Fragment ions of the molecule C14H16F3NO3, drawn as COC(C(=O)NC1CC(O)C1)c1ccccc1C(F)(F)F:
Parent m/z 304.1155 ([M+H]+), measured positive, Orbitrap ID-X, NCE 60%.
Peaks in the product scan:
41.038 / 0.21,
43.054 / 0.17,
44.049 / 0.07,
71.049 / 0.04,
109.044 / 0.05,
127.035 / 0.05,
132.044 / 0.20,
133.044 / 0.07,
134.040 / 0.38,
139.035 / 0.19,
154.046 / 1.00,
155.030 / 0.17,
159.041 / 0.18,
174.052 / 0.07,
180.062 / 0.09,
182.041 / 0.05
